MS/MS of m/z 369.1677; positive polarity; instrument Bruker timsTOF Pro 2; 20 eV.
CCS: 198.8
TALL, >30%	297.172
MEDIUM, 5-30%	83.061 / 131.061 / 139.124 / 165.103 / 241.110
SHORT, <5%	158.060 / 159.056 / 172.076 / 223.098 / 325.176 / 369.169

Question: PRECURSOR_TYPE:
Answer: [M+H]+
Question: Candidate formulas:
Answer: C10H22ClFN10O2 (+1.2 ppm), C18H20N6O3 (+2.0 ppm), C10H25ClN10OS (-4.8 ppm), C15H26F2N2O4S (+6.2 ppm); 77 CHNOPSFCl formulas within 10 ppm
Question: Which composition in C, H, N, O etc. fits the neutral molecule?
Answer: C18H20N6O3
Question: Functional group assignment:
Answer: carboxylic acid; amide; benzene ring; pyrazole
Question: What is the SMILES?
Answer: Cn1nc(C(C)(C)C)cc1C(=O)Nc1cccc(-n2cc(C(=O)O)nn2)c1
